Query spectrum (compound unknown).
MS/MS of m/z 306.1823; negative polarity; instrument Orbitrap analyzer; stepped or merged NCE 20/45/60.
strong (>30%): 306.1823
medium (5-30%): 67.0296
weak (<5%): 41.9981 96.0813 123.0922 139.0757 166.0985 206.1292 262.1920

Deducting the [M-H]- adduct from the precursor gives 306.1823 + 1.0073 = 307.1896 Da.
7 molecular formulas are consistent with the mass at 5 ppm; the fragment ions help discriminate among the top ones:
C16H25N3O3 0.0 ppm, 100%
C10H26N7O2P +3.3 ppm, 100%
C13H26FN3O4 -3.8 ppm, 93%
Tied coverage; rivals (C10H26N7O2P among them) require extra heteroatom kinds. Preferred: C16H25N3O3, 0.0 ppm, RDBE 6.
Reading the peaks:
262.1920 C15H24N3O-, loss of carbon dioxide (CO2)
123.0922 C7H11N2-, loss of C9H13NO3
67.0296 C3H3N2-, loss of C13H21NO3
The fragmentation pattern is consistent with CC(C)(C)n1cc(C(=O)NC2(C(=O)O)CCCCCC2)cn1, formula C16H25N3O3.
